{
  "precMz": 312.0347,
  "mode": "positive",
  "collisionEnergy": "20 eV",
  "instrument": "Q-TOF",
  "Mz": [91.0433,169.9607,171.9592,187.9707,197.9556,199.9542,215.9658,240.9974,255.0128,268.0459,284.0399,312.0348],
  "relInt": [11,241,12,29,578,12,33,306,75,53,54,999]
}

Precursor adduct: [M+H]+. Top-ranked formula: C12H14BrN3O2. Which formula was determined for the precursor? C12H15BrN3O2+. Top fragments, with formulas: 284.0399 C11H15BrN3O+, 255.0128 C10H12BrN2O+, 240.9974 C9H10BrN2O+, 197.9556 C7H5BrNO+, 169.9607 C6H5BrN+. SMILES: Cc1ccc(Br)c(C(=O)N2CCN(C)C(=O)C2)n1.
